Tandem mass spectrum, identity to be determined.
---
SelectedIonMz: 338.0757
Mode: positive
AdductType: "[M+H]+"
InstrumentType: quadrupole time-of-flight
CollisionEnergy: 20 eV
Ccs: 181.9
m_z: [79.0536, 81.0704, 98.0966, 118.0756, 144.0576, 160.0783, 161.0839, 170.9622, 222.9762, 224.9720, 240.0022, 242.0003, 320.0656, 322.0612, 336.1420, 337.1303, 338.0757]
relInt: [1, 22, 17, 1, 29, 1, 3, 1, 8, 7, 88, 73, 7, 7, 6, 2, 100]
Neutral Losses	H2O (water) to 320.0656
Formula	C16H20BrNO2
Smiles	O=C(NC1CCC(O)CC1)C1CC1c1cccc(Br)c1
